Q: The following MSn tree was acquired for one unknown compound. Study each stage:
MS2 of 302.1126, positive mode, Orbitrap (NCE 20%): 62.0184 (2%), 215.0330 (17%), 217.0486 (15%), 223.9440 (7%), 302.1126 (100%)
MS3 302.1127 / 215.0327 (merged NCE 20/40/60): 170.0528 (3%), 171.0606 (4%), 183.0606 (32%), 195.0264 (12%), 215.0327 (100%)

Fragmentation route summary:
C16H17FN3S+, minus C3H9N3 gives C13H8FS+
{"adduct": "[M+H]+", "formula": "C16H16FN3S", "smiles": "Fc1ccc(Sc2ccccc2CNC2=NCCN2)cc1"}
